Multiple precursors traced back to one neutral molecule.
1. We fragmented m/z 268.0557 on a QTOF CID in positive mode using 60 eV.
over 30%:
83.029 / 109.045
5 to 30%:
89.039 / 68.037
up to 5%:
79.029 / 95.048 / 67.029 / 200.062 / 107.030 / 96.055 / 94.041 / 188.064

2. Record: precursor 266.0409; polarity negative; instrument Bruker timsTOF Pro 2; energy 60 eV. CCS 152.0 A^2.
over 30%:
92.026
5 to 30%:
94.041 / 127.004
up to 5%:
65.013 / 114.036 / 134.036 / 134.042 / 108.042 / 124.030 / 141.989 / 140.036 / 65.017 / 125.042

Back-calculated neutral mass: 267.0484 from 268.0557 as [M+H]+, 267.0482 from 266.0409 as [M-H]-.
{"formula": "C11H10FN3O2S", "fragments": "from the [M-H]- precursor, 127.004 C6H4FS-; 94.041 C4H4N3-", "name": "3-fluoro-2-methyl-N-(pyrimidin-2-yl)benzene-1-sulfonamide", "smiles": "Cc1c(F)cccc1S(=O)(=O)Nc1ncccn1"}
